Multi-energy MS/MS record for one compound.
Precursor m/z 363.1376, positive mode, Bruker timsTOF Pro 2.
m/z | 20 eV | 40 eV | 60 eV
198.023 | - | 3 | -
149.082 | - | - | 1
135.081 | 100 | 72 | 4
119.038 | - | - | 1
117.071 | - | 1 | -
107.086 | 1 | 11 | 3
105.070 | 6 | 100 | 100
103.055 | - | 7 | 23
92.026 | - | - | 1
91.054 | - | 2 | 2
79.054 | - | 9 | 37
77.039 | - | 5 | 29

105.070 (C8H9+) becomes the base peak at high energy, while 135.081 (C9H11O+) holds that role at low energy.
Adduct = [M+H]+
Formula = C18H22N2O4S
Smiles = COc1ccc(C)cc1CN(C)C(=O)c1ccccc1NS(C)(=O)=O
